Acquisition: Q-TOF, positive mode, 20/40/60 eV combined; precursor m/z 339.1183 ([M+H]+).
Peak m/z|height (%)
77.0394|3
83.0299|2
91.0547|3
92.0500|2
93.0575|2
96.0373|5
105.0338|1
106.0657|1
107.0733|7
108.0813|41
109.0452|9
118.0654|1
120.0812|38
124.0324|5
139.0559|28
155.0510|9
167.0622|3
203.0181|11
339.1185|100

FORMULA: C16H19FN2O3S
SMILES: COc1ccc(S(=O)(=O)NCCc2ccncc2C)c(C)c1F
